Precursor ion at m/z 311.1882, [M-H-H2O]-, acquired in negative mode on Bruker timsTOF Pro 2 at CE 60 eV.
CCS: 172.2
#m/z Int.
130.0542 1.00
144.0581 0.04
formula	C18H26N4O2
precursor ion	C18H23N4O-
fragments	130.0542 C8H6N2-
smiles	c1ccc2c(c1)nc(CCNC(=O)C1CC(OC)CN1)n2C(C)C
